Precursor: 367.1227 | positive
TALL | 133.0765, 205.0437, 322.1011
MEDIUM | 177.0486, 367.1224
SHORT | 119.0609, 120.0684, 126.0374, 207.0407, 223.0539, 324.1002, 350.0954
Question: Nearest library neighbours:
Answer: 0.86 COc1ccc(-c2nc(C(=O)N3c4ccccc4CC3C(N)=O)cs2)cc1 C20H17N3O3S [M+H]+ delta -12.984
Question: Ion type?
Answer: [M+H]+
Question: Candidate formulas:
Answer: C19H18N4O2S (+1.0 ppm), C13H24Cl2N6S (-1.6 ppm), C9H22ClF2N6O3P (+1.8 ppm), C9H25ClFN6O2PS (-4.3 ppm), C12H15FN10OS (+5.2 ppm); 124 CHNOPSFCl formulas within 10 ppm
Question: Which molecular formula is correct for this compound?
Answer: C19H18N4O2S
Question: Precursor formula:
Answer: C19H19N4O2S+
Question: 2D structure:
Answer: Cc1ccc(-c2nc(C(=O)N3c4ccccc4CC3C(N)=O)cs2)n1C
Question: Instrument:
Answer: Bruker timsTOF Pro 2
Question: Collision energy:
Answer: 20/40/60 eV combined
Question: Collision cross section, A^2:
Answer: 184.8
